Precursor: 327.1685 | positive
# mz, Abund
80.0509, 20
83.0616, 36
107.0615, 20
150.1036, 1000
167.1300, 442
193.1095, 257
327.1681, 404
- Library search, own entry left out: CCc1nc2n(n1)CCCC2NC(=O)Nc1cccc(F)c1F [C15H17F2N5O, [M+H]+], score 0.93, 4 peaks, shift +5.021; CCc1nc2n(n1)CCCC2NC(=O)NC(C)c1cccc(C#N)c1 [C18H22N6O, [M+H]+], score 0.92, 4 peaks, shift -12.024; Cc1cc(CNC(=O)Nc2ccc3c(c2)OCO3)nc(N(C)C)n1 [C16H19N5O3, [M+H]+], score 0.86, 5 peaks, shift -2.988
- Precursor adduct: [M+H]+
- Possible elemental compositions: C12H19FN8O2 (-0.8 ppm), C14H22F4N2O2 (-1.6 ppm), C15H18N8O (+2.7 ppm), C10H18F4N8 (+6.6 ppm); 37 CHNOPSFCl formulas within 10 ppm
- Formula: C15H18N8O
- Parent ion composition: C15H19N8O+
- Structure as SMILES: CCc1nc2n(n1)CCCC2NC(=O)Nc1ccc2[nH]nnc2c1
- Instrument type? Bruker timsTOF Pro 2
- Collision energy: 20/40/60 eV combined
- Collision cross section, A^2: 182.9
